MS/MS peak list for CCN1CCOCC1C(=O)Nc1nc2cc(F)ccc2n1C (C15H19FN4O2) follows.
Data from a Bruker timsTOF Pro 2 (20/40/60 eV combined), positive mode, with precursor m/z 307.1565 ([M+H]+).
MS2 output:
data = [(114.092, 100, "C6H12NO+"), (307.157, 19, "C15H20FN4O2+"), (84.081, 17, "C5H10N+"), (166.078, 8, "C8H9FN3+"), (86.097, 5, "C5H12N+")]
Ion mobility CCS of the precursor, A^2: 171.9
